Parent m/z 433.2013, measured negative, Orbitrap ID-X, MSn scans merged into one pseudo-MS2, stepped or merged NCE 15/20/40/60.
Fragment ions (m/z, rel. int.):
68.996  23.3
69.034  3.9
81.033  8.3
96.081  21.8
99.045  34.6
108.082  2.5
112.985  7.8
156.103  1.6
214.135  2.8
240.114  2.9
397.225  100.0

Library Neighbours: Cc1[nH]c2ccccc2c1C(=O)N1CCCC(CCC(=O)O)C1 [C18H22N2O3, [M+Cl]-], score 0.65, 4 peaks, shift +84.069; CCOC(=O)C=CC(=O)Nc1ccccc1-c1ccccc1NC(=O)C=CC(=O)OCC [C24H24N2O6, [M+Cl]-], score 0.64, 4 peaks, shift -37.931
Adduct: [M+Cl]-
Formula: C22H30N4O3
Fragments: 397.225 C22H29N4O3-, 99.045 C5H7O2-, 96.081 C6H10N-, 81.033 C3H3N3-, 69.034 C4H5O-
Neutral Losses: ClH (hydrogen chloride) to 397.225
Smiles: c1cc(NC(=O)N2CCOC3(CCCOC3)C2)n(Cc2ccc(C(C)C)cc2)n1
